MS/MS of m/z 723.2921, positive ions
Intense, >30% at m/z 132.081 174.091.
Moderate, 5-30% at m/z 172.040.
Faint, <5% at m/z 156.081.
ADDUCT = [2M+H]+
FORMULA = C21H19N3O3
PRECURSOR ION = C42H39N6O6+
SMILES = CC(=O)N1CCC(NC(=O)c2c[nH]c(=O)c3ccccc23)c2ccccc21
INSTRUMENT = Bruker timsTOF Pro 2
COLLISION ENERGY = 60 eV
CCS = 248.2
